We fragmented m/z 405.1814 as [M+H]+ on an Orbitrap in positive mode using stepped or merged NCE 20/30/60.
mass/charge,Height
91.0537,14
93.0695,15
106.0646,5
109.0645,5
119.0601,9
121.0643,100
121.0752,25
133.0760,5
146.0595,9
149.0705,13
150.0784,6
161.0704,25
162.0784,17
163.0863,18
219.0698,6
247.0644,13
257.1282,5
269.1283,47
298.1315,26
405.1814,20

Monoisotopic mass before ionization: 404.1736. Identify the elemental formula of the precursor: C24H25N2O4+. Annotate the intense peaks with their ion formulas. 298.1315 C17H18N2O3+, 269.1283 C16H17N2O2+, 163.0863 C9H11N2O+, 162.0784 C9H10N2O+, 161.0704 C9H9N2O+, 121.0752 C7H9N2+, 121.0643 C8H9O+, 93.0695 C7H9+. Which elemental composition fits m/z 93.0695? C7H9+. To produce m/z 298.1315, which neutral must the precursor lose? C7H7O. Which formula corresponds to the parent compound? C24H24N2O4. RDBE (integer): 14. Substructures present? amide, benzene ring. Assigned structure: Cc1ccc(OCC(=O)Nc2ccc(NC(=O)COc3ccc(C)cc3)cc2)cc1.
